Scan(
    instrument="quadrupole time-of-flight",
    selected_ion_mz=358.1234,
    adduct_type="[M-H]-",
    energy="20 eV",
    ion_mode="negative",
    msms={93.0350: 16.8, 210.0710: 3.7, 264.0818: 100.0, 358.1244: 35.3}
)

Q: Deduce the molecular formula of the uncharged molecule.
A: C18H21N3O3S
Q: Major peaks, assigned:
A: 264.0818 C12H14N3O2S-, 210.0710 C9H12N3OS-, 93.0350 C6H5O-
Q: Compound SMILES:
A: C1CCN(C(=O)CCOc2ccccc2)CC1C(=O)Nc1nccs1
